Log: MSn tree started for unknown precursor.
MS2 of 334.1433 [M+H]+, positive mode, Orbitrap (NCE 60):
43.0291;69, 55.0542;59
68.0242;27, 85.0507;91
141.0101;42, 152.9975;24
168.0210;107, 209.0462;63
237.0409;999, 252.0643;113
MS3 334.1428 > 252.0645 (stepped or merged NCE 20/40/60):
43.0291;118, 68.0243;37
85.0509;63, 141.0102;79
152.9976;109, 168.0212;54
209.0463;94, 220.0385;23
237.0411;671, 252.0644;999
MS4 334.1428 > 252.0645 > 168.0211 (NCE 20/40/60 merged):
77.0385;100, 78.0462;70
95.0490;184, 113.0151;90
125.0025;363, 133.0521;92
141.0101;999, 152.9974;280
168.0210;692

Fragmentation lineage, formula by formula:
C16H21ClN5O+ -(C6H10)-> C10H11ClN5O+
Formula	C16H20ClN5O
Smiles	COc1ccc(Cl)cc1-c1nc(N)nc(NC2CCCCC2)n1
